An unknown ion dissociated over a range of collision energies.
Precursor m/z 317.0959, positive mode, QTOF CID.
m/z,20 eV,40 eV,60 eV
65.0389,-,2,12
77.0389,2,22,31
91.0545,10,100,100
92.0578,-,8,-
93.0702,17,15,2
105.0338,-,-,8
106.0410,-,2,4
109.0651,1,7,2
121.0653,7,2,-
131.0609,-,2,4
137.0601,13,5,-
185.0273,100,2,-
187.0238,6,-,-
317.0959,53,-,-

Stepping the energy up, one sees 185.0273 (C8H9O3S+) lose its lead to 91.0545 (C7H7+).
ADDUCT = [M+H]+
FRAGMENTS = 185.0273 C8H9O3S+, 93.0702 C7H9+, 91.0545 C7H7+, 77.0389 C6H5+
FORMULA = C16H16N2O3S
SMILES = c1(C)ccc(OC)c(S(=O)(=O)n2c(C)nc3ccccc32)c1
